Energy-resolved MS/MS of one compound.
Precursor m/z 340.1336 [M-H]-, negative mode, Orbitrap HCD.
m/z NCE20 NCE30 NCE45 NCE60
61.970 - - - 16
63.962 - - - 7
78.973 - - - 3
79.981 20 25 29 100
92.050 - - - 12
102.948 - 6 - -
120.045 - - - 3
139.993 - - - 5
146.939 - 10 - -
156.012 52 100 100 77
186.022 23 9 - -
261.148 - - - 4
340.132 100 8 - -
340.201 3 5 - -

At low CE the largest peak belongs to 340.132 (C15H22N3O4S-); by high CE, 79.981 (H2NO2S-) is largest.
formula	C15H23N3O4S
smiles	CCN1CCCC1CNC(=O)c1cc(S(N)(=O)=O)ccc1OC
name	Levosulpiride
